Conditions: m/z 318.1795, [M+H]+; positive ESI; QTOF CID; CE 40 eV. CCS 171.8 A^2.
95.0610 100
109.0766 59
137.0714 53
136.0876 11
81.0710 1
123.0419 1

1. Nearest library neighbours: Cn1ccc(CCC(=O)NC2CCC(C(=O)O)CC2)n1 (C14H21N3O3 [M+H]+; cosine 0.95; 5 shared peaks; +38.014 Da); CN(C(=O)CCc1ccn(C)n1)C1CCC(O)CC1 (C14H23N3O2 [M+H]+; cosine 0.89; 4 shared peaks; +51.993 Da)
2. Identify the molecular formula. C15H22F3N3O
3. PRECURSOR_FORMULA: C15H23F3N3O+
4. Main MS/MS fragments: 137.0714 C7H9N2O+
5. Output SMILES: Cn1ccc(CCC(=O)NC2CCCCC2CC(F)(F)F)n1
